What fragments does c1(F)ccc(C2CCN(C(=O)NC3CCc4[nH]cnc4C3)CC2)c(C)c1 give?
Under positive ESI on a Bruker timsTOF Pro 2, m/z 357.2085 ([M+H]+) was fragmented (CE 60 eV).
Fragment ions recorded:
LARGE, > 30 %: 94.065 [C6H8N+] / 95.060 [C5H7N2+] / 121.076 [C7H9N2+] / 123.061 [C8H8F+] / 164.082 [C8H10N3O+]
MEDIUM, 5–30 %: 67.054 [C5H7+] / 77.038 [C6H5+] / 84.081 [C5H10N+] / 104.050 [C7H6N+] / 119.060 [C7H7N2+] / 149.077 [C10H10F+] / 194.134 [C12H17FN+]
